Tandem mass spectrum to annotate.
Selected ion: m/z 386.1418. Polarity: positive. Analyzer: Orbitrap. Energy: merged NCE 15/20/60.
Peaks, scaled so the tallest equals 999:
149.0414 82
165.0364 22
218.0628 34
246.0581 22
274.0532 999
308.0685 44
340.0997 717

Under [M+H]+, neutral M equals 386.1418 - 1.0073 = 385.1345 Da.
Note: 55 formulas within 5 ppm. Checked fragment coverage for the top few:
C13H19N7O7 -0.2 ppm, 98%
C21H23NO4S -0.7 ppm, 98%
C16H24ClN5O2S +1.6 ppm, 98%
C15H24N5O3PS +2.0 ppm, 98%
C14H23N7O2S2 -2.4 ppm, 98%
NOTE: C21H23NO4S and C13H19N7O7 tie on coverage -> reporting C21H23NO4S (-0.7 ppm, RDBE 11)
Diagnostic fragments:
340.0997 C19H18NO3S+, loss of ethanol (C2H6O)
274.0532 C14H12NO3S+, loss of C7H12O
218.0628 C12H12NOS+, loss of C9H12O3
149.0414 C9H9S+, loss of C12H15NO4
Matched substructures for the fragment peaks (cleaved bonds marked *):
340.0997 *C(=O)c1c(N2C(=O)C3C4C=CC(C4)C3C2=O)sc2c1CCC(C)C2
149.0414 *c1sc2c(c1*)CCC(C)C2
What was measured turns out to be CCOC(=O)c1c(N2C(=O)C3C4C=CC(C4)C3C2=O)sc2c1CCC(C)C2, i.e. C21H23NO4S.
